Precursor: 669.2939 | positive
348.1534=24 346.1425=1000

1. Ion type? [2M+Na]+
2. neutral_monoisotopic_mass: 323.1521
3. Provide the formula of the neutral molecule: C20H21NO3
4. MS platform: Bruker timsTOF Pro 2
5. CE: 20 eV
6. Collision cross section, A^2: 253.6
